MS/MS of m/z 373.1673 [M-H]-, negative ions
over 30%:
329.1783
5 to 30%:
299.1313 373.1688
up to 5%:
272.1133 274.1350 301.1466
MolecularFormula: C22H22N4O2. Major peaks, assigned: 329.1783 C21H21N4-; 301.1466 C19H17N4-; 299.1313 C19H15N4-. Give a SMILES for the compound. CCN1CC(=Cc2cc3n(n2)CCC3)c2nc3ccccc3c(C(=O)O)c2C1. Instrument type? Bruker timsTOF Pro 2. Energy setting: 20/40/60 eV combined. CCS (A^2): 206.2.
